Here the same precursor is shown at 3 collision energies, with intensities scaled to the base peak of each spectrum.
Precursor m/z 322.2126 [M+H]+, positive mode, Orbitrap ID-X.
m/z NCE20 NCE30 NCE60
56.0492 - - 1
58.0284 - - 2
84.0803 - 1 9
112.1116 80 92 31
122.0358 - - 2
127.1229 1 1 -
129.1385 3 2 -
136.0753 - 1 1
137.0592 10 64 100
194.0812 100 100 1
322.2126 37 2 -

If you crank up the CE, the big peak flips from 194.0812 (C10H12NO3+) to 137.0592 (C8H9O2+).
FRAGMENTS	194.0812 C10H12NO3+, 137.0592 C8H9O2+, 112.1116 C7H14N+
FORMULA	C17H27N3O3
SMILES	CCN1CCCC1CNCc1ccc(OCC(N)=O)c(OC)c1
